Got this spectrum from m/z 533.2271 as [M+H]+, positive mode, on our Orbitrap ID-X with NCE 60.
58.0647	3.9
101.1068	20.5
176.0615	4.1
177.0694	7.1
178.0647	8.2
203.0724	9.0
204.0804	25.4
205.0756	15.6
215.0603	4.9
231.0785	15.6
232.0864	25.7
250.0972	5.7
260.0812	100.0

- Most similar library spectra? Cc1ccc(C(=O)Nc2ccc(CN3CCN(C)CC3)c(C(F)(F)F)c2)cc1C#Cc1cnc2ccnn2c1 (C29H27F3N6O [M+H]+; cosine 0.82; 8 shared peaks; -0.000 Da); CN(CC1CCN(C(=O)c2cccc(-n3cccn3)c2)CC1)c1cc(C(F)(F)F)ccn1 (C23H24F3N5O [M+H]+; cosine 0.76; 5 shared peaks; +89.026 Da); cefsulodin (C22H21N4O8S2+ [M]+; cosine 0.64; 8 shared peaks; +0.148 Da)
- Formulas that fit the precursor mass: C29H27F3N6O (0.0 ppm), C26H36F3O6P (-0.6 ppm), C26H33F5N2O2S (+2.9 ppm), C30H36Cl2F2N2 (-4.8 ppm), C15H31ClF6N10O2 (-4.9 ppm); 200 CHNOPSFCl formulas within 5 ppm
- Neutral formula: C29H27F3N6O
- What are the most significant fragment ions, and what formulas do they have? 260.0812 C16H10N3O+, 232.0864 C15H10N3+, 215.0603 C15H7N2+, 101.1068 C5H13N2+, 58.0647 C3H8N+
- Connectivity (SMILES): Cc1ccc(C(=O)Nc2ccc(CN3CCN(C)CC3)c(C(F)(F)F)c2)cc1C#Cc1cnc2[nH]ncc2c1
